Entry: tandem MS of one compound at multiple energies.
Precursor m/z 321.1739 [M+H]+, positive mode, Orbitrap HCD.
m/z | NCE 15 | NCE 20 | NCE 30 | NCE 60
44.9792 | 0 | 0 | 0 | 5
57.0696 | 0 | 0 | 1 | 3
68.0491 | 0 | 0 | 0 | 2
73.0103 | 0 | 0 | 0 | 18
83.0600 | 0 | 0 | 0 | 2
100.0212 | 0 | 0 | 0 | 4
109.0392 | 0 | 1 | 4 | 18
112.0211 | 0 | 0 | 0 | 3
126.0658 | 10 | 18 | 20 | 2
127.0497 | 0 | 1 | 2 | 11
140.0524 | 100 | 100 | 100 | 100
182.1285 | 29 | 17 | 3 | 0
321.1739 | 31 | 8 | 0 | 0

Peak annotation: 182.1285 C9H16N3O+, 140.0524 C7H10NS+, 126.0658 C5H8N3O+, 109.0392 C5H5N2O+. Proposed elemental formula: C16H24N4OS. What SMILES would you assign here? n1(C(C)(C)C)nc(C(=O)NC(C)(C)c2nc(C)cs2)cc1C.
